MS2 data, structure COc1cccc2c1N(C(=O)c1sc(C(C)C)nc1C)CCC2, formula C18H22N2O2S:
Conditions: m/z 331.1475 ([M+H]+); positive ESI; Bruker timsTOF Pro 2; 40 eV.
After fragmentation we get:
[70.065, 7] [70.995, 14] [87.026, 9] [121.065, 11](C8H9O+) [134.061, 9](C8H8NO+) [140.053, 23](C7H10NS+) [141.061, 30](C7H11NS+) [148.076, 17](C9H10NO+) [149.084, 54](C9H11NO+) [162.055, 38](C9H8NO2+) [162.092, 26](C10H12NO+) [163.099, 15](C10H13NO+) [164.107, 13](C10H14NO+) [168.048, 100](C8H10NOS+) [170.046, 7] [175.063, 16](C10H9NO2+) [190.087, 23](C11H12NO2+) [213.079, 6] [283.145, 24] [331.148, 45](C18H23N2O2S+)
